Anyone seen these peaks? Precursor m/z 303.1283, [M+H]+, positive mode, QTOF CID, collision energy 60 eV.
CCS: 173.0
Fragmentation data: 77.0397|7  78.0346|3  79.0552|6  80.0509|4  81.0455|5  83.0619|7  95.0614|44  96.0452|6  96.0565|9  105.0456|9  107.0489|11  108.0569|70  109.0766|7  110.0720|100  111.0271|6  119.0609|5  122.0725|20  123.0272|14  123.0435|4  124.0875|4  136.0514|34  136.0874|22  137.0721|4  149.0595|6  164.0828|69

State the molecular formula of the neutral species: C15H18N4OS. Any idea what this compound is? 1-(1-methyl-1H-pyrazol-4-yl)-3-{4H,5H,6H,7H-thieno[3,2-c]pyridin-5-yl}pyrrolidin-2-one. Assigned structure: Cn1cc(N2CCC(N3CCc4sccc4C3)C2=O)cn1.
